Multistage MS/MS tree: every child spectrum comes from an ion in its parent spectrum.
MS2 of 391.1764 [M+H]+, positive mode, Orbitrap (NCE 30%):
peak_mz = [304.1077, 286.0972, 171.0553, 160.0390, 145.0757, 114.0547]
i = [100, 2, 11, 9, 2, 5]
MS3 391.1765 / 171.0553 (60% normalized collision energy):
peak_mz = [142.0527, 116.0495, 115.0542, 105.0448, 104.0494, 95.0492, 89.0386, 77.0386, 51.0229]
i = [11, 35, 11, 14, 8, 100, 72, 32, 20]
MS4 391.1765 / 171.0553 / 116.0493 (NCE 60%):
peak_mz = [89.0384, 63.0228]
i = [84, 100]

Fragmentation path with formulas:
C22H23N4O3+, minus C12H16N2O2 gives C10H7N2O+, minus C2HNO gives C8H6N+
Formula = C22H22N4O3
Smiles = Cc1c(NC(=O)c2cnn(-c3ccccc3)c2)cccc1C(=O)N1CCOCC1
